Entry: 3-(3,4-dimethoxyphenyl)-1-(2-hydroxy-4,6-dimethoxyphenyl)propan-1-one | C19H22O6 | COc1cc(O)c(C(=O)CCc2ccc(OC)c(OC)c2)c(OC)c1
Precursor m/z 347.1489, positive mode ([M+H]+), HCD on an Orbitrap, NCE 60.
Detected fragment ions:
High: 151.076 [C9H11O2+]
Mid: 107.049 [C7H7O+]; 108.057 [C7H8O+]; 91.054 [C7H7+]
Low: 135.044 [C8H7O2+]; 136.052 [C8H8O2+]
